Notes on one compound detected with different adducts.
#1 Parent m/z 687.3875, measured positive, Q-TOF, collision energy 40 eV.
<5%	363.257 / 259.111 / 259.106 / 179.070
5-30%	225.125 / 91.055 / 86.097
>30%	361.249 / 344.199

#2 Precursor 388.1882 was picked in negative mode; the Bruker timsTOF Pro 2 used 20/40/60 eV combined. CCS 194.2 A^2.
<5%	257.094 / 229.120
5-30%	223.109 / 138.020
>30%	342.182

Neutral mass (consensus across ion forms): 343.1901 from 687.3875 as [2M+H]+, 343.1900 from 388.1882 as [M+HCOO]-
Q: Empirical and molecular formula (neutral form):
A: C19H25N3O3
Q: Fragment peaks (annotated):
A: from the [M+HCOO]- precursor, 342.182 C19H24N3O3-, 257.094 C14H13N2O3-, 223.109 C11H15N2O3-, 138.020 C6H4NO3-
Q: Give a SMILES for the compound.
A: O=C(NCC(=O)N1CCCCC1)C1CC(=O)N(Cc2ccccc2)C1
